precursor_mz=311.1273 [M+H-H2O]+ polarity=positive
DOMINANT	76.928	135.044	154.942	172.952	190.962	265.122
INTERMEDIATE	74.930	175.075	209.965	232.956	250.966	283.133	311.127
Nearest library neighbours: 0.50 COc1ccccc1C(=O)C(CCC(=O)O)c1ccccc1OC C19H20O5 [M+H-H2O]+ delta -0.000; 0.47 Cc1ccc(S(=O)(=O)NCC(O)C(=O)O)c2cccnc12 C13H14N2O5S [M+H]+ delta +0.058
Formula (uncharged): C19H20O5
For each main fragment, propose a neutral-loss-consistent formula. 283.133 C18H19O3+; 265.122 C18H17O2+; 175.075 C11H11O2+; 135.044 C8H7O2+
Which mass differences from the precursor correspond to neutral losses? CO (carbon monoxide) to 283.133; CH2O2 (formic acid (or H2O + CO)) to 265.122
What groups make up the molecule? carboxylic acid, ketone, methoxy, benzene ring
Structure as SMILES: COc1ccc(C(=O)C(CCC(=O)O)c2ccc(OC)cc2)cc1
Instrument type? Orbitrap ID-X, MSn scans merged into one pseudo-MS2
Which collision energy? NCE 20/30/40/60 merged
